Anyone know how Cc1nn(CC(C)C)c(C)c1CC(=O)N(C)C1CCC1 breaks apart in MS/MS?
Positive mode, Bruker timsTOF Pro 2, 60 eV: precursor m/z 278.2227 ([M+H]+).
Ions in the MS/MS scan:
137.072 8 C7H9N2O+
109.077 100 C6H9N2+
82.066 5 C5H8N+
68.050 10 C4H6N+
Collision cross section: 173.8
